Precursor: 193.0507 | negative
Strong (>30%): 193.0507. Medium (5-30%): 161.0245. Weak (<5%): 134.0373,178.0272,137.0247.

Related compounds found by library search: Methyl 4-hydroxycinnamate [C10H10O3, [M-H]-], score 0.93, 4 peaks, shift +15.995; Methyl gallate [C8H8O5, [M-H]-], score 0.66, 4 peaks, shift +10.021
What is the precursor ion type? [M-H]-
Monoisotopic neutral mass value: 194.0579
Neutral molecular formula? C10H10O4
Major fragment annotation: 161.0245 C9H5O3-, 134.0373 C8H6O2-
Identify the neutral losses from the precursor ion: CH4O (methanol) to 161.0245
Propose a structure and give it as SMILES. COC(=O)C=Cc1ccc(O)c(O)c1
Putative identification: Methyl caffeate
Where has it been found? Actaea racemosa, Phellodendron chinense, Phellodendron amurense and others
Instrument: Orbitrap ID-X
Energy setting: 20% (normalized)
